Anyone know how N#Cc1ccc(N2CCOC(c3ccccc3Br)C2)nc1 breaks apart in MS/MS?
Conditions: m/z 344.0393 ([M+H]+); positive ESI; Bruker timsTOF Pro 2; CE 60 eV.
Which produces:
76.0196,15 92.0377,7 102.0477,23 103.0301,100 105.0457,7 115.0549,6 119.0487,7 119.0612,27 120.0563,24 128.0627,22 129.0464,8 143.0734,6 144.0565,45 146.0720,27 168.9655,8 192.0686,6 193.0759,7 205.0772,6 220.0873,22 232.0880,13
